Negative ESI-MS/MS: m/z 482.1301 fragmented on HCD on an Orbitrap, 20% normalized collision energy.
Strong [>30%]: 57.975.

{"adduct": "[M-H]-", "neutral_mass": "483.1377", "precursor_ion": "C23H21FN5O4S-", "formula": "C23H22FN5O4S", "rdbe": "15", "groups": "amide, methoxy, benzene ring, piperidine, aryl fluoride", "name": "1-{5-[(4-FLUOROPHENYL)CARBAMOYL]-1,3,4-THIADIAZOLE-2-CARBONYL}-N-(4-METHOXYPHENYL)PIPERIDINE-4-CARBOXAMIDE", "smiles": "COc1ccc(NC(=O)C2CCN(C(=O)c3nnc(C(=O)Nc4ccc(F)cc4)s3)CC2)cc1"}
